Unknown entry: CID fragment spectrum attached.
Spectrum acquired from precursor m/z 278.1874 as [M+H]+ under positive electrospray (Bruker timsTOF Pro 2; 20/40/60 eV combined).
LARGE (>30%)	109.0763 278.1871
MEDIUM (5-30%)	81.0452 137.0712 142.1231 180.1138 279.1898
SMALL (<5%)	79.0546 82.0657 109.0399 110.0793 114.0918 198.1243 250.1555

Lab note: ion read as [M+H]+, so M = 278.1874 - 1.0073 = 277.1801 Da.
9 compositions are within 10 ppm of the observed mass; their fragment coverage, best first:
C15H23N3O2 +4.0 ppm, 89%
C8H20FN9O +9.5 ppm, 76%
C8H23N9S +1.5 ppm, 59%
C10H21F2N7 -9.1 ppm, 59%
C15H23N3O2 (+4.0 ppm, RDBE 6) gives the best fit to the product ions.
Proposed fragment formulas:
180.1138 C9H14N3O+, loss of C6H10O
142.1231 C8H16NO+, loss of C7H8N2O
137.0712 C7H9N2O+, loss of C8H15NO
109.0763 C6H9N2+, loss of C9H15NO2
81.0452 C4H5N2+, loss of C11H19NO2
Annotation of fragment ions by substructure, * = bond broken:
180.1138 *CCN(*)C(=O)Cc1cnn(CC)c1
142.1231 *N1CCOCC1C1CCC1
137.0712 *C(=O)Cc1cnn(CC)c1
109.0763 *Cc1cnn(CC)c1
All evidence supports C15H23N3O2 with the connectivity CCn1cc(CC(=O)N2CCOCC2C2CCC2)cn1.
